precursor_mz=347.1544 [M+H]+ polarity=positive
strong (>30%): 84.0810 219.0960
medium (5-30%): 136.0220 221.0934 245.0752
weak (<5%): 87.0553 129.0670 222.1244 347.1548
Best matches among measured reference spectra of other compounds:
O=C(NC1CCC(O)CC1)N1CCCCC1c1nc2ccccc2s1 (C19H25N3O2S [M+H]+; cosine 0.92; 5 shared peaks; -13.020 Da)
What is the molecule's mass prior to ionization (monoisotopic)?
346.1463
Elemental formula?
C17H22N4O2S
Which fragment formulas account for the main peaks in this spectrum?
245.0752 C13H13N2OS+; 219.0960 C12H15N2S+; 136.0220 C7H6NS+; 84.0810 C5H10N+
Predicted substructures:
amide, urea, benzene ring, piperidine, thiazole
Which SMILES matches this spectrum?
CC(=O)NCCNC(=O)N1CCCCC1c1nc2ccccc2s1
Record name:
N-(2-{[2-(1,3-benzothiazol-2-yl)piperidine-1-carbonyl]amino}ethyl)acetamide
Instrument:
Bruker timsTOF Pro 2
CE:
20 eV
CCS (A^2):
175.7
